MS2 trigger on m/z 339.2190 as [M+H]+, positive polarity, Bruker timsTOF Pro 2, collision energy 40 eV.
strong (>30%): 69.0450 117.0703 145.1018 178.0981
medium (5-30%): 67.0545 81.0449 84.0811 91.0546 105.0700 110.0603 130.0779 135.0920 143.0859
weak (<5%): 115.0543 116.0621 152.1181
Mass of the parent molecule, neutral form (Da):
338.2107
Top-ranked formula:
C20H26N4O
Major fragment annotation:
178.0981 C9H12N3O+; 145.1018 C11H13+; 117.0703 C9H9+; 110.0603 C6H8NO+; 91.0546 C7H7+; 84.0811 C5H10N+; 69.0450 C3H5N2+; 67.0545 C5H7+
SMILES:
O=C(NCC1(Cc2ccccc2)CC1)N1CCC(n2cccn2)CC1
